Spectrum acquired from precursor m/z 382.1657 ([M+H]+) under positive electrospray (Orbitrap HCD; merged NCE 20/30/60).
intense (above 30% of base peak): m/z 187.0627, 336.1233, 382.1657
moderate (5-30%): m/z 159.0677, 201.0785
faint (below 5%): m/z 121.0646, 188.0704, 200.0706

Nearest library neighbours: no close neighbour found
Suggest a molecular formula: C22H23NO5
Fragment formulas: 336.1233 C20H18NO4+, 187.0627 C11H9NO2+, 159.0677 C10H9NO+
Neutral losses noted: C2H6O (ethanol) to 336.1233
What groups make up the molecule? ketone; methoxy; benzene ring; pyridine
Output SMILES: CCOCCn1ccc2c(OCC(=O)c3ccc(OC)cc3)cccc2c1=O
